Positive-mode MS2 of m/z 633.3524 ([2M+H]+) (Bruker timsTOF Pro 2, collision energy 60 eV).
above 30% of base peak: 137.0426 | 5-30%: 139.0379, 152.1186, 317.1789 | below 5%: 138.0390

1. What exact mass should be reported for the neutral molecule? 316.1722
2. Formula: C17H24N4S
3. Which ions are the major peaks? 317.1789 C17H25N4S+, 152.1186 C8H14N3+, 137.0426 C8H9S+
4. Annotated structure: CSc1ccc(CNCCc2nnc3n2CCCCC3)cc1
5. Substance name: {[4-(methylsulfanyl)phenyl]methyl}(2-{5H,6H,7H,8H,9H-[1,2,4]triazolo[4,3-a]azepin-3-yl}ethyl)amine
